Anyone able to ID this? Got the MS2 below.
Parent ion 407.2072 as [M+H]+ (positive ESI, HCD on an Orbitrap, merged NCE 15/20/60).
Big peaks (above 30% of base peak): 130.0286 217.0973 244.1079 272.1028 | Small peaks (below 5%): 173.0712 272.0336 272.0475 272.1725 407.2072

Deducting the [M+H]+ adduct from the precursor gives 407.2072 - 1.0073 = 406.1999 Da.
Mass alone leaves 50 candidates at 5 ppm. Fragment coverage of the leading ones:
C18H27ClN8O +0.7 ppm, 99%
C17H27N8O2P +1.1 ppm, 99%
C23H26N4O3 -1.4 ppm, 99%
Tied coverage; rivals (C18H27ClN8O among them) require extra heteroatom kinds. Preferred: C23H26N4O3, -1.4 ppm, RDBE 13.
Candidate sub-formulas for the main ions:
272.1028 C14H14N3O3+, loss of C9H13N
244.1079 C13H14N3O2+, loss of C10H13NO
130.0286 C8H4NO+, loss of C15H23N3O2
Substructure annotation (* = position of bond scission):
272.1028 *C(=O)Cn1nc(N2CCOCC2)c2ccccc2c1=O
244.1079 *Cn1nc(N2CCOCC2)c2ccccc2c1=O
130.0286 *C(=O)Nc1c(*)cccc1C
Answer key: N-(2-ETHYL-6-METHYLPHENYL)-2-[4-(MORPHOLIN-4-YL)-1-OXO-1,2-DIHYDROPHTHALAZIN-2-YL]ACETAMIDE (C23H26N4O3); SMILES C(C(=O)Nc1c(C)cccc1CC)n1nc(N2CCOCC2)c2ccccc2c1=O
